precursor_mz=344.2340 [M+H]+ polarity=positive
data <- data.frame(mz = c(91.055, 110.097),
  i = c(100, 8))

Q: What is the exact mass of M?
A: 343.2260
Q: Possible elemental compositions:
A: C17H30FN3O3 (-1.2 ppm), C20H29N3O2 (+2.2 ppm), C10H27F2N9O2 (+3.3 ppm), C17H33ClF3N (+4.0 ppm), C17H30F5N (-9.1 ppm); 21 CHNOPSFCl formulas within 10 ppm
Q: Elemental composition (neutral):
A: C20H29N3O2
Q: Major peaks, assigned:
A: 110.097 C7H12N+; 91.055 C7H7+
Q: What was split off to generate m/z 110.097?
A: C13H18N2O2
Q: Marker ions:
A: 91.055 = benzyl/tropylium
Q: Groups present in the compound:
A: amide; lactam; tertiary amine; benzene ring; piperidine
Q: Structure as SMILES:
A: C1(C)CC(NC(=O)C2CCCC(=O)N2)CC(C)N1Cc1ccccc1
Q: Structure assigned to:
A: (2R)-6-oxo-N-[(2R,4r,6S)-1-benzyl-2,6-dimethylpiperidin-4-yl]piperidine-2-carboxamide
Q: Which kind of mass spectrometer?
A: Bruker timsTOF Pro 2
Q: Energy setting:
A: 40 eV
Q: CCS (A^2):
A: 186.6
